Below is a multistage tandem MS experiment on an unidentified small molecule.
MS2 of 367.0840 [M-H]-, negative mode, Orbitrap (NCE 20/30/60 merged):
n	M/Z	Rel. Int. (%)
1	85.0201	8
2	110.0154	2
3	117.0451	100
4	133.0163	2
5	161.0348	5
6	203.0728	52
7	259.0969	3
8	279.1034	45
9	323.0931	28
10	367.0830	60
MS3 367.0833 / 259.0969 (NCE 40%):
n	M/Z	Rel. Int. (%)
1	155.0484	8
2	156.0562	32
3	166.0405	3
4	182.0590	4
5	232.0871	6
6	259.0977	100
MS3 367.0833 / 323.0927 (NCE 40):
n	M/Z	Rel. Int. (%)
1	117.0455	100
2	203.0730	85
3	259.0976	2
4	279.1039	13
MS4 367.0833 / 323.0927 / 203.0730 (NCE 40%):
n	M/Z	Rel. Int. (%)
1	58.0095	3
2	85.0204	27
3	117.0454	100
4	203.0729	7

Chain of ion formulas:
C18H12FN4O4-, minus C2HFO4 gives C16H11N4-
C18H12FN4O4-, minus CO2 gives C17H12FN4O2-, minus C7H4O2 gives C10H8FN4-
FORMULA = C18H13FN4O4
SMILES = O=C(O)c1ccc(Nc2nc(Nc3cccc(C(=O)O)c3)ncc2F)cc1
